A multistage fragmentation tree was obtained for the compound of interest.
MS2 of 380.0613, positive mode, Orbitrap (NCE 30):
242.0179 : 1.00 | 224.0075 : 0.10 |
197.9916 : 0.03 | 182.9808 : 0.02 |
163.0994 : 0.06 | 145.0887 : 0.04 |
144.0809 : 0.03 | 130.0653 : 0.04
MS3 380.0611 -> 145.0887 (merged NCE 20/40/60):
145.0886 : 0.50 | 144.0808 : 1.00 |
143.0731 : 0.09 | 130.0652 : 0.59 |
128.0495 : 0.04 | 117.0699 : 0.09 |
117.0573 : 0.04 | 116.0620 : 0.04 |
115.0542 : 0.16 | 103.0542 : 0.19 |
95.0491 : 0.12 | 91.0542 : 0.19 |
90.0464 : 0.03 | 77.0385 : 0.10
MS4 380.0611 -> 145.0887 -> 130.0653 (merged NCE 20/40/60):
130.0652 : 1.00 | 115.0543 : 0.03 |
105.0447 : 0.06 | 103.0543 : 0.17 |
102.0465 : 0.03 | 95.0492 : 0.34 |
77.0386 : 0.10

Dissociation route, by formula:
C16H19BrN3O3+ -(C6H8BrN2O3)-> C10H11N+ -(CH3)-> C9H8N+
1. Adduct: [M+H]+
2. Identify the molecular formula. C16H18BrN3O3
3. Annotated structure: Cc1cc(CNC(=O)N2CCOC(c3ccccc3Br)C2)on1
